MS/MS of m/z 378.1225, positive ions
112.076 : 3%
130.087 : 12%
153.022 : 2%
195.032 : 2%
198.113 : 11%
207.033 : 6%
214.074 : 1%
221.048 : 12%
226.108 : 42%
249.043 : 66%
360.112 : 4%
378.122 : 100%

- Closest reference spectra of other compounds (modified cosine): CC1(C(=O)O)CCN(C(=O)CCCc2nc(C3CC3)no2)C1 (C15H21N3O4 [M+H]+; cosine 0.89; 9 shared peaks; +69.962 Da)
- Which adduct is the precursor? [M+H]+
- If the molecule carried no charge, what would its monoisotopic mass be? 377.1142
- Candidate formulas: C18H20ClN3O4 (+2.6 ppm), C17H20F4NO2P (-4.1 ppm), C13H20FN5O5S (-4.5 ppm), C12H29ClN3O2PS2 (+6.6 ppm), C9H21F2N7O3S2 (+9.8 ppm); 117 CHNOPSFCl formulas within 10 ppm
- MolecularFormula: C18H20ClN3O4
- Give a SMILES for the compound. O=C(O)C1CCCN(C(=O)CCCc2nc(-c3ccc(Cl)cc3)no2)C1
- Instrument: Bruker timsTOF Pro 2
- Energy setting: 20 eV
- CCS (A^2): 186.2
